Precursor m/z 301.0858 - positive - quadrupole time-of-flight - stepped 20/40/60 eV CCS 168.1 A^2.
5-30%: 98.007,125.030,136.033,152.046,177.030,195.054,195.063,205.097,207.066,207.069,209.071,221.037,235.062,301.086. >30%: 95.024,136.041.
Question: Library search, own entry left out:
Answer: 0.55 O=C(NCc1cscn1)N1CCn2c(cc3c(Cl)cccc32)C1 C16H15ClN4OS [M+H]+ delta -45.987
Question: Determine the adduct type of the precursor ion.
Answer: [M+H]+
Question: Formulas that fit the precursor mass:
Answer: C10H10F2N6O3 (+0.9 ppm), C12H14ClFN4O2 (-1.4 ppm), C15H13ClN4O (+2.4 ppm); 58 CHNOPSFCl formulas within 10 ppm
Question: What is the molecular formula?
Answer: C15H13ClN4O
Question: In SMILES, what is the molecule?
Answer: O=C(c1cn[nH]c1)N1CCn2c(cc3c(Cl)cccc32)C1
Question: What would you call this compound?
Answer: 4-{9-chloro-1H,2H,3H,4H-pyrazino[1,2-a]indole-2-carbonyl}-1H-pyrazole
